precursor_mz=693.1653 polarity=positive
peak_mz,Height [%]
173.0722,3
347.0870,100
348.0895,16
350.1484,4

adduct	[2M+H]+
formula	C17H15FN2O3S
smiles	Cc1ccc(F)c(S(=O)(=O)NCc2cc(=O)[nH]c3ccccc23)c1
instrument	Bruker timsTOF Pro 2
collision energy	40 eV
ccs	247.8
